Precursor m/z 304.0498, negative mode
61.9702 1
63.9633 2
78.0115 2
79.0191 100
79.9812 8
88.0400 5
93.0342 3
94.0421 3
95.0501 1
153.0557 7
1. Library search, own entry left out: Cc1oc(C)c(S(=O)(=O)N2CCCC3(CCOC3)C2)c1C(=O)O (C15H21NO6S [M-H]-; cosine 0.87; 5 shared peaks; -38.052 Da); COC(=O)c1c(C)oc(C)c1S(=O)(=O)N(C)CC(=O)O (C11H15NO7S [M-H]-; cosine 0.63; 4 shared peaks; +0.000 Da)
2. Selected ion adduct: [M-H]-
3. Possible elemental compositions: C11H15NO7S (+0.5 ppm), C8H12F4N3O3P (+6.0 ppm), C9H18ClF2N3S2 (-9.2 ppm); 62 CHNOPSFCl formulas within 10 ppm
4. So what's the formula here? C11H15NO7S
5. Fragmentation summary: 153.0557 C8H9O3-; 88.0400 C3H6NO2-; 79.9812 H2NO2S-
6. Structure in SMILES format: O=S(=O)(NC(C)C(=O)O)c1c(C)oc(C)c1C(=O)OC
7. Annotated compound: (2R)-2-[4-(methoxycarbonyl)-2,5-dimethylfuran-3-sulfonamido]propanoic acid
8. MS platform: Bruker timsTOF Pro 2
9. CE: 60 eV
10. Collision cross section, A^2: 164.6
